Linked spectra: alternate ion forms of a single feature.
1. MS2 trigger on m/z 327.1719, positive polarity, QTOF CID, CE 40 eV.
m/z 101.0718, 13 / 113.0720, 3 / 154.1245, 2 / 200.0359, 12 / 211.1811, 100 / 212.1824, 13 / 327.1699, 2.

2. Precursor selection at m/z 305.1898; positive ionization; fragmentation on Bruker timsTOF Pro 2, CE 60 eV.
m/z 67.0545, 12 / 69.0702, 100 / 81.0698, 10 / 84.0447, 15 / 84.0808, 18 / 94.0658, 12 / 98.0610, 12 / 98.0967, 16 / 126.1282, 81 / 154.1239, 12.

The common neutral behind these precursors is 304.1827 from 327.1719 as [M+Na]+, 304.1825 from 305.1898 as [M+H]+.
Determine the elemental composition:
C14H28N2O3S
Interpreted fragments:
from the [M+H]+ precursor, 126.1282 C8H16N+; 98.0967 C6H12N+; 84.0808 C5H10N+; 84.0447 C4H6NO+; 69.0702 C5H9+
Structure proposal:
CCS(=O)(=O)CC(C)NC(=O)N1CC(C)CCCC1C
